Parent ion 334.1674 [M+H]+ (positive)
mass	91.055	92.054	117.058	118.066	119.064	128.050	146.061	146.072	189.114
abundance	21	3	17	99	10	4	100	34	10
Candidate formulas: C15H27NO5S (-2.6 ppm), C11H21ClFN9 (+2.6 ppm), C19H19N5O (+3.5 ppm), C16H29ClNO2P (-7.0 ppm); 33 CHNOPSFCl formulas within 10 ppm
What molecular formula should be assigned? C19H19N5O
What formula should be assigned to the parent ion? C19H20N5O+
What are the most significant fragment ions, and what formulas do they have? 146.072 C8H8N3+, 146.061 C9H8NO+, 118.066 C8H8N+, 117.058 C8H7N+, 91.055 C7H7+
Annotated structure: N#Cc1cccnc1N1CCN(C(=O)C2CC2c2cccnc2)CC1
Instrument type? Bruker timsTOF Pro 2
Energy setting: 40 eV
CCS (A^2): 177.9
